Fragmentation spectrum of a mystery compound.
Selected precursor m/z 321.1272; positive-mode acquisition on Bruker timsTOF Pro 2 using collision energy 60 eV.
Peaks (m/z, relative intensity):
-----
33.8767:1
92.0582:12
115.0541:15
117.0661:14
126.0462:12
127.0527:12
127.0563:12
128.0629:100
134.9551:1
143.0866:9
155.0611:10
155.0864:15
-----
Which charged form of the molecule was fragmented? [M+H]+. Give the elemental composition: C16H20N2O3S. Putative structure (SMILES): O=C(CN1CCCS1(=O)=O)NC1C2CCc3ccccc3C21.
